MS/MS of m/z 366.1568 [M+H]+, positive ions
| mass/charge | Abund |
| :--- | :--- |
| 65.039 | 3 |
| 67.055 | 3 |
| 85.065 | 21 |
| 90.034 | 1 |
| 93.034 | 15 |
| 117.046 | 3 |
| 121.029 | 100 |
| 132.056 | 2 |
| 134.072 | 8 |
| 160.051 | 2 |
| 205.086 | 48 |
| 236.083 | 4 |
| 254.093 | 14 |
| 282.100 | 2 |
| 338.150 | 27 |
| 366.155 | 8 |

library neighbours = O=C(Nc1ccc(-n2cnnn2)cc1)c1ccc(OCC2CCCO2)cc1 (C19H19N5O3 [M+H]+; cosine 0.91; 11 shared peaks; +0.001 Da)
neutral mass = 365.1488
formula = C19H19N5O3
fragments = 205.086 C12H13O3+; 121.029 C7H5O2+; 93.034 C6H5O+; 85.065 C5H9O+; 65.039 C5H5+
smiles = O=C(Nc1cccc(-n2cnnn2)c1)c1ccc(OCC2CCCO2)cc1
instrument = Bruker timsTOF Pro 2
collision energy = 20/40/60 eV combined
ccs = 180.2
